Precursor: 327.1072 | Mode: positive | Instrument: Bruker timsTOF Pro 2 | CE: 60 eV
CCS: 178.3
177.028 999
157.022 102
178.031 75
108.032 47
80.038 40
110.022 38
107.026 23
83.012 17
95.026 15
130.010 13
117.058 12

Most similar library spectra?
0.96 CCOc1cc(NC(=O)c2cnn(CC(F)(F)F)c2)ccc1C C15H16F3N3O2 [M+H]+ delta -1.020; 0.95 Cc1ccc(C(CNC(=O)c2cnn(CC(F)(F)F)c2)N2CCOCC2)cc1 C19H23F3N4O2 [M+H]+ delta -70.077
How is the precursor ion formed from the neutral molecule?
[M+H]+
Chemical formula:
C14H13F3N4O2
Interpreted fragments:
177.028 C6H4F3N2O+; 108.032 C5H4N2O+
Name:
N-[3-(methylcarbamoyl)phenyl]-1-(2,2,2-trifluoroethyl)-1H-pyrazole-4-carboxamide
SMILES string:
CNC(=O)c1cccc(NC(=O)c2cnn(CC(F)(F)F)c2)c1
